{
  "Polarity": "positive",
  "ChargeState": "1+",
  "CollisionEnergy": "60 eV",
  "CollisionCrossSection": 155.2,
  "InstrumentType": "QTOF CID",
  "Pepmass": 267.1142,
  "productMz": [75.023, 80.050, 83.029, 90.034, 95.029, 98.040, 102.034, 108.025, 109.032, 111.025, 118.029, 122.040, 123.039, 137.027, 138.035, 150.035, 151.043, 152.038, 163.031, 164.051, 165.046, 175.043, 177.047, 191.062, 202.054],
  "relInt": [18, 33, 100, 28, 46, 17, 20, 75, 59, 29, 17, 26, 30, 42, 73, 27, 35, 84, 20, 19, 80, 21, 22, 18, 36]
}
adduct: [M+H]+
neutral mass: 266.1067
candidate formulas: C13H15FN2O3 (+1.0 ppm), C9H14N8S (+2.7 ppm), C16H14N2O2 (+5.2 ppm), C13H18N2O2S (-7.4 ppm); 21 CHNOPSFCl formulas within 10 ppm
formula: C13H15FN2O3
smiles: COCC1CC(O)CN1c1nc2c(F)cccc2o1
